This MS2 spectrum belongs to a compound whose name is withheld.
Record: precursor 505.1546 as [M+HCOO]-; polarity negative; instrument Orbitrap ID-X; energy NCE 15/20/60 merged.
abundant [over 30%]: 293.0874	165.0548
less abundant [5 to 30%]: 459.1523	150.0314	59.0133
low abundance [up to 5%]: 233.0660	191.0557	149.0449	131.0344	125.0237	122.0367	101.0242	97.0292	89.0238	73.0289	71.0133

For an [M+HCOO]- ion, the uncharged species has mass 505.1546 - 44.9982 = 460.1564 Da.
Of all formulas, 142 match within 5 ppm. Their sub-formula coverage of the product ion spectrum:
C19H31F3O5S2 -0.2 ppm, 96%
C13H25FN6O11 -0.3 ppm, 96%
C17H28N6O5S2 +0.3 ppm, 96%
C17H20N10O6 -0.7 ppm, 96%
C20H28O12 -3.6 ppm, 96%
Rather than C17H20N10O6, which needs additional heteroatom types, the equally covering C20H28O12 is selected (-3.6 ppm, RDBE 7).
Breaking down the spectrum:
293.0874 C11H17O9-, loss of C10H12O5
233.0660 C9H13O7-, loss of C12H16O7
165.0548 C9H9O3-, loss of C12H20O11
150.0314 C8H6O3-, loss of C13H23O11
149.0449 C5H9O5-, loss of C16H20O9
125.0237 C6H5O3-, loss of C15H24O11
89.0238 C3H5O3-, loss of C18H24O11
71.0133 C3H3O2-, loss of C18H26O12
59.0133 C2H3O2-, loss of C19H26O12; acetate or sugar cross-ring ion
For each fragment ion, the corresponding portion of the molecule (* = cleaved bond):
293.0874 *C1OC(COC2OCC(O)(CO)C2O)C(O)C(O)C1O
233.0660 *C(O)C(O)C(*)COC1OCC(O)(CO)C1O
165.0548 *Oc1cc(OC)ccc1C(C)=O
149.0449 *OC1OCC(O)(CO)C1O
What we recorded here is Apiopaeonoside, with formula C20H28O12 and SMILES COc1ccc(C(C)=O)c(OC2OC(COC3OCC(O)(CO)C3O)C(O)C(O)C2O)c1.
A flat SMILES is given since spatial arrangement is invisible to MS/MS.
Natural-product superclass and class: Polyketides > Phloroglucinols
Which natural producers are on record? Paeonia suffruticosa
